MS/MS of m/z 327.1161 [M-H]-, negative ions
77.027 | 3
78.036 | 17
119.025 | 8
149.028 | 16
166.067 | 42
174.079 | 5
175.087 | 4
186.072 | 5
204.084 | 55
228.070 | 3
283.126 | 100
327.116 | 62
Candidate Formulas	C17H22ClFO3 (-2.4 ppm), C9H19F2N6O3P (+2.9 ppm), C18H17FN2O3 (+3.2 ppm), C16H14F2N6 (-4.3 ppm), C13H26ClFN2S2 (+7.3 ppm); 61 CHNOPSFCl formulas within 10 ppm
Formula	C18H17FN2O3
Fragments	283.126 C17H16FN2O-; 204.084 C12H11FNO-; 166.067 C12H8N-
Neutral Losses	CO2 (carbon dioxide) to 283.126
Groups	carboxylic acid, amide, benzene ring, pyridine, aryl fluoride
Smiles	C1(CN(Cc2ccc(F)cc2)C(=O)c2ccnc(C(=O)O)c2)CC1
Instrument	Bruker timsTOF Pro 2
Collision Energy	stepped 20/40/60 eV
Ccs	183.6
